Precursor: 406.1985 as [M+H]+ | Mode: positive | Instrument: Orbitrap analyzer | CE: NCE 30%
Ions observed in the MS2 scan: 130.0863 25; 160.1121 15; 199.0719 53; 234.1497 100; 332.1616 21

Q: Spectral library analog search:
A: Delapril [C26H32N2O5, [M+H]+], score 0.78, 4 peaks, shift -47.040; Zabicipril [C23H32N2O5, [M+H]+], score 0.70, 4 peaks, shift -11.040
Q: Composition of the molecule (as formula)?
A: C20H27N3O6
Q: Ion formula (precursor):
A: C20H28N3O6+
Q: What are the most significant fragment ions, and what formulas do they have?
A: 332.1616 C17H22N3O4+, 234.1497 C14H20NO2+, 199.0719 C8H11N2O4+, 160.1121 C11H14N+, 130.0863 C6H12NO2+
Q: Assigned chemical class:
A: Amino acids, peptides, and analogues
Q: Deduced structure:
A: C(=O)(OCC)C(CCc1ccccc1)NC(C)C(=O)N1C(=O)N(C)CC1C(=O)O
Q: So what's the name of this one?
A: imidapril
